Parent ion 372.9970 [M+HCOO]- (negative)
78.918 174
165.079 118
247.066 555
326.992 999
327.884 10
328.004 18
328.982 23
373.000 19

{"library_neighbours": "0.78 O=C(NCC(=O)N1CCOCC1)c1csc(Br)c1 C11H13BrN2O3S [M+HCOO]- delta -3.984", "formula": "C11H13BrN4OS", "neutral_losses": "CH2O2 (formic acid from the adduct) to 326.992", "diagnostic_ions": "78.918 = bromide", "smiles": "Cn1nccc1CNC(=O)NCc1ccc(Br)s1", "instrument": "Bruker timsTOF Pro 2", "collision_energy": "20 eV", "ccs": "178.7"}
